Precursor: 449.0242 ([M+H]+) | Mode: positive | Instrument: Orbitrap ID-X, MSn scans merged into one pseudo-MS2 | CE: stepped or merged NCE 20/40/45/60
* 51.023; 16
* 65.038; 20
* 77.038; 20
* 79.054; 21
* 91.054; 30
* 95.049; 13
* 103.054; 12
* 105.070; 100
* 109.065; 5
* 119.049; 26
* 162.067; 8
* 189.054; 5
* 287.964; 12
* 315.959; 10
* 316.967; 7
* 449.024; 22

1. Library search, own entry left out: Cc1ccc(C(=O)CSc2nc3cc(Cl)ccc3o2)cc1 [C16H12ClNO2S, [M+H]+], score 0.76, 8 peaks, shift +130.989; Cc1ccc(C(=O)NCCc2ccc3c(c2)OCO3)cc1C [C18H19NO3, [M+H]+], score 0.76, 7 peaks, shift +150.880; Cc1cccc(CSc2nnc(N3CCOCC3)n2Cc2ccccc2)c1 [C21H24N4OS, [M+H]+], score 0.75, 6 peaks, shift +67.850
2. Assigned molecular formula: C20H17IO4
3. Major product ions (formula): 119.049 C8H7O+; 105.070 C8H9+; 91.054 C7H7+
4. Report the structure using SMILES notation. c1(C)c(C)c2ccc(OCC(=O)c3ccc(C)cc3)c(I)c2oc1=O
5. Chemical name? 8-iodo-3,4-dimethyl-7-[2-(4-methylphenyl)-2-oxoethoxy]-2H-chromen-2-one
